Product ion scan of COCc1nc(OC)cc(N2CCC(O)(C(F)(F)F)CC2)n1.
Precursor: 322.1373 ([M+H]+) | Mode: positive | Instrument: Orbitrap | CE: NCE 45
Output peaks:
mz=56.0492 int=34 <C3H6N+>
mz=82.0284 int=51
mz=123.0550 int=13 <C6H7N2O+>
mz=150.0522 int=14 <C6H7F3N+>
mz=168.0630 int=100 <C6H9F3NO+>
mz=290.1118 int=10 <C12H15F3N3O2+>
mz=322.1382 int=33 <C13H19F3N3O3+>
